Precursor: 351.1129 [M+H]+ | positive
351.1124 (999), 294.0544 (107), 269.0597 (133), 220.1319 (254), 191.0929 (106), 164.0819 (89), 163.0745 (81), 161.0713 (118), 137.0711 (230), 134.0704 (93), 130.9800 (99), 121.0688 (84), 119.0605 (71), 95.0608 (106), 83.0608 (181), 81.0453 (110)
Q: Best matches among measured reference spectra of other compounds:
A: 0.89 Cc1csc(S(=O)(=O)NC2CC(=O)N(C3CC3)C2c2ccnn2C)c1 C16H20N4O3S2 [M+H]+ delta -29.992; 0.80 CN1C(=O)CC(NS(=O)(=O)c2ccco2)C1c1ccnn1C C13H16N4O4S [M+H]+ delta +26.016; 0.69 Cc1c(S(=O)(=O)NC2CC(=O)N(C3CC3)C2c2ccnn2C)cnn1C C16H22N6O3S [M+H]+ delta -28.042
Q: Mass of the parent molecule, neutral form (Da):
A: 350.1049
Q: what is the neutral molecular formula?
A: C15H18N4O4S
Q: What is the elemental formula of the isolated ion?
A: C15H19N4O4S+
Q: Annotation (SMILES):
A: Cn1nccc1C1C(NS(=O)(=O)c2ccco2)CC(=O)N1C1CC1
Q: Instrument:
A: Bruker timsTOF Pro 2
Q: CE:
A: 20/40/60 eV combined
Q: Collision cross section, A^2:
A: 179.4
